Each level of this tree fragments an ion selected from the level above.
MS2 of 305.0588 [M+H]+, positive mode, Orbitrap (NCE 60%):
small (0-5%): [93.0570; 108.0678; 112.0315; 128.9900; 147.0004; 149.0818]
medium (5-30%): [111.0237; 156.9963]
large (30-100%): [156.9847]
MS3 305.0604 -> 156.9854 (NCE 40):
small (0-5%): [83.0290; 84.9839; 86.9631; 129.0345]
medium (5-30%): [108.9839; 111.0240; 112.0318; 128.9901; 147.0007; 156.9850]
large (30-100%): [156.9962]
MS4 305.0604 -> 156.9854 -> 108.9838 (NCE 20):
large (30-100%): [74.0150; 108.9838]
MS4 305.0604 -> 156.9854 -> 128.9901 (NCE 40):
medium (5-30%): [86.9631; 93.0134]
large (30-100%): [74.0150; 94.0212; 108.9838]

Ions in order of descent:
C14H11ClFN4O+ -(C7H8N4)-> C7H3ClFO+ -(CHFO)-> C6H2Cl+
C14H11ClFN4O+ -(C7H8N4)-> C7H3ClFO+ -(CO)-> C6H3ClF+
Deduce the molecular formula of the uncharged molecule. C14H10ClFN4O. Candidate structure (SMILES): Cc1ccn2c(NC(=O)c3cc(F)ccc3Cl)nnc2c1.
